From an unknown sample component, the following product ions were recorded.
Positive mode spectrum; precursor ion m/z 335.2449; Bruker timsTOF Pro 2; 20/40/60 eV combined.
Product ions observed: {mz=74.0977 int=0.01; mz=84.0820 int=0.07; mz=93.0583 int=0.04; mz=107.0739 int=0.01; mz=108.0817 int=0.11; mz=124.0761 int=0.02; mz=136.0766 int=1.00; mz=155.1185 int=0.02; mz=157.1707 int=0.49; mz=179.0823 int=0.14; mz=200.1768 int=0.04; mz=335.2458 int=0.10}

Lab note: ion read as [M+H]+, so M = 335.2449 - 1.0073 = 334.2376 Da.
13 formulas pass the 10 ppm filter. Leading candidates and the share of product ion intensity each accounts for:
C11H30N10S +0.2 ppm, 49%
C18H30N4O2 +2.2 ppm, 100%
C13H31ClN8 +4.8 ppm, 91%
C11H27FN10O +6.9 ppm, 49%
C13H28F2N8 -8.6 ppm, 93%
m/z 179.0823 is explained by C18H30N4O2 as C9H11N2O2+; no subformula of C13H28F2N8 matches it.
Most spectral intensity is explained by C18H30N4O2; it sits at +2.2 ppm with RDBE 6.
Annotated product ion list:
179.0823 C9H11N2O2+, loss of C9H20N2
157.1707 C9H21N2+, loss of C9H10N2O2
136.0766 C8H10NO+, loss of C10H21N3O
108.0817 C7H10N+, loss of C11H21N3O2
84.0820 C5H10N+, loss of C13H21N3O2; tetrahydropyridinium (piperidine type)
Proposed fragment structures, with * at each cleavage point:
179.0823 *C(=O)NCc1c(C)cc(C)[nH]c1=O
157.1707 *N1CCC(N(CC)CC)CC1
136.0766 *Cc1c(C)cc(C)[nH]c1=O
What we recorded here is 4-(diethylamino)-N-[(4,6-dimethyl-2-oxo-1,2-dihydropyridin-3-yl)methyl]piperidine-1-carboxamide, with formula C18H30N4O2 and SMILES O=c1[nH]c(C)cc(C)c1CNC(=O)N1CCC(N(CC)CC)CC1.
